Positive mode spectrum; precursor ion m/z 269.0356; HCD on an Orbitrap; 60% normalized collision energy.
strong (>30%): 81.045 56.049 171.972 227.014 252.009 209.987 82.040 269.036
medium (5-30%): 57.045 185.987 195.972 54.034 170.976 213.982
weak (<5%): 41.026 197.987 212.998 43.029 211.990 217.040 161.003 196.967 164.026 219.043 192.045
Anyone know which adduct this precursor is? [M+H]+. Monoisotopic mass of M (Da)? 268.0283. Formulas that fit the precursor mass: C7H13N2O5PS (+0.2 ppm), C11H10Cl2N4 (+0.3 ppm), C11H9ClF4O (+1.9 ppm), C9H8F4N2OS (-3.8 ppm); 22 CHNOPSFCl formulas within 5 ppm. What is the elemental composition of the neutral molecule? C11H10Cl2N4. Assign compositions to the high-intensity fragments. 252.009 C11H8Cl2N3+. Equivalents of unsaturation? 8. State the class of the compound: Diazines / Pyrimidines and pyrimidine derivatives. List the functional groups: benzene ring, pyrimidine, aryl chloride. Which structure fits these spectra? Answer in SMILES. CNc1cc(-c2cccc(Cl)c2Cl)nc(N)n1.
